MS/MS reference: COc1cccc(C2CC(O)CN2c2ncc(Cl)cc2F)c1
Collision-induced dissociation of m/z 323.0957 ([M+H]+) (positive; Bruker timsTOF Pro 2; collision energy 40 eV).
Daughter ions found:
144.057 100
171.013 71 C7H5ClFN2+
189.023 48 C7H7ClFN2O+
159.081 26 C11H11O+
147.012 18 C5H5ClFN2+
129.986 15 C5H2ClFN+
127.055 13 C10H7+
159.013 9 C6H5ClFN2+
197.028 7 C9H7ClFN2+
116.062 6 C9H8+
146.005 6
129.070 4 C10H9+
115.055 3 C9H7+
112.044 3 C5H5FN2+
136.044 2 C7H5FN2+
111.036 2 C5H4FN2+
215.038 2 C9H9ClFN2O+
